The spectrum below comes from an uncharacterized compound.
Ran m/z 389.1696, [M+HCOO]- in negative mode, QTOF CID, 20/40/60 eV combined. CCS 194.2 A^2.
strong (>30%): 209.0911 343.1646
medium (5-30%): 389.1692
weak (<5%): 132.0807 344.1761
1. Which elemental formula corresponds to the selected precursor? C18H24F3N2O4-
2. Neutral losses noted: CH2O2 (formic acid from the adduct) to 343.1646
3. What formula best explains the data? C17H23F3N2O2
4. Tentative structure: O=C(NC(CO)Cc1ccccc1)NC1CCCC(C(F)(F)F)C1
